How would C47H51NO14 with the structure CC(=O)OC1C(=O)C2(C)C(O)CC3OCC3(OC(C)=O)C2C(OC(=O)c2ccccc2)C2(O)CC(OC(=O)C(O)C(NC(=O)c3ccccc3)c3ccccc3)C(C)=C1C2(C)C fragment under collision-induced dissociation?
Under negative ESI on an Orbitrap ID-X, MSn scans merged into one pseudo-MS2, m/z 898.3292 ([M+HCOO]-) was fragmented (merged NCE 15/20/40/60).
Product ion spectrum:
72.9929 19
119.0500 8 C8H7O-
121.0293 100 C7H5O2-
238.0867 12 C15H12NO2-
266.0813 16 C16H12NO3-
284.0918 43 C16H14NO4-
313.1436 8
326.1022 24
331.1539 26
343.1536 12
373.1643 14
525.2118 29 C29H33O9-
